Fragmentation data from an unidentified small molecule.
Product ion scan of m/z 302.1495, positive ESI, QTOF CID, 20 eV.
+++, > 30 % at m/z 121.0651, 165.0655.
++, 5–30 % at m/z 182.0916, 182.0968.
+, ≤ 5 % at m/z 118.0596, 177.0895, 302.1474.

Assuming [M+H]+, subtracting the adduct gives 302.1495 - 1.0073 = 301.1422 Da for the neutral.
Filtering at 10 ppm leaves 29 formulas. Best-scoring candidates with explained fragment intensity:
C16H19N3O3 -1.4 ppm, 100%
C11H20ClN7O +1.5 ppm, 97%
C10H20N7O2P +2.0 ppm, 100%
C9H16FN9O2 +3.7 ppm, 100%
C12H15N9O +7.5 ppm, 97%
Parsimony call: C16H19N3O3 (-1.4 ppm, RDBE 9) beats C10H20N7O2P, which covers the fragments equally but needs more heteroatom kinds.
Interpreting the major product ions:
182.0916 C8H12N3O2+, loss of C8H8O
165.0655 C8H9N2O2+, loss of C8H11NO
121.0651 C8H9O+, loss of C8H11N3O2
Match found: C16H19N3O3 / O=C(NC1CCCc2occc21)c1c[nH]nc1C1CCOC1
